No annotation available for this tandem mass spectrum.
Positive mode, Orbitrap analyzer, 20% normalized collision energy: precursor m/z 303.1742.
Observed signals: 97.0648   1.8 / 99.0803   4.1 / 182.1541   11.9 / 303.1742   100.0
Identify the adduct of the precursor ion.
[M+H]+
What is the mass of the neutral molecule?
302.1664
Identify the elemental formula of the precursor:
C14H27N2O3S+
Fragment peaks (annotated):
182.1541 C11H20NO+; 99.0803 C6H11O+
What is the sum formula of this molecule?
C14H26N2O3S
Report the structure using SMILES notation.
C1CC(CN2CCC(NS(=O)(=O)C3CC3)CC2)CCO1
